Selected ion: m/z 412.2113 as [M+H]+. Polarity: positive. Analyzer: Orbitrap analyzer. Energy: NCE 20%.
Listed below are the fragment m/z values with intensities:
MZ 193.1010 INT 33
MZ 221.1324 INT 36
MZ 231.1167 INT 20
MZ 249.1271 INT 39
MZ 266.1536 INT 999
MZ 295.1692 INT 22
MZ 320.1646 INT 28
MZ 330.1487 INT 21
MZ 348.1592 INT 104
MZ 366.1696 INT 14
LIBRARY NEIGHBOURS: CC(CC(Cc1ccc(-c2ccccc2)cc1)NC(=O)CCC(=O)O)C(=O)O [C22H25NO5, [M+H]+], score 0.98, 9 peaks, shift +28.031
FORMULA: C24H29NO5
FRAGMENTS: 348.1592 C22H22NO3+, 266.1536 C18H20NO+, 249.1271 C18H17O+
NAME: Sacubitril
SMILES: CCOC(=O)C(C)CC(Cc1ccc(-c2ccccc2)cc1)NC(=O)CCC(=O)O
